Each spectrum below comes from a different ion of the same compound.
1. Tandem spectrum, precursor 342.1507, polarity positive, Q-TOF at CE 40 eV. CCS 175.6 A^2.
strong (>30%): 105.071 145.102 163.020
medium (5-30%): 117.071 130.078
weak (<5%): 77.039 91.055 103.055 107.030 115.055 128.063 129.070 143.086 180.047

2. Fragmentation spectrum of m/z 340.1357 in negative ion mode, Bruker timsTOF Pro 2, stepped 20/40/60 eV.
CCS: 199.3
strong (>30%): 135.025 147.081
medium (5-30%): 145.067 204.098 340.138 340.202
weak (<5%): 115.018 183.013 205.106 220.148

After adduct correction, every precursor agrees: 341.1434 from 342.1507 as [M+H]+, 341.1430 from 340.1357 as [M-H]-.
- Proposed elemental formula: C20H20FNO3
- Formula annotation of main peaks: from the [M+H]+ precursor, 163.020 C9H4FO2+; 143.086 C11H11+; 129.070 C10H9+; 107.030 C7H4F+
- Any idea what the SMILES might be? Cc1ccc(CC(CO)CNC(=O)c2cc3cccc(F)c3o2)cc1
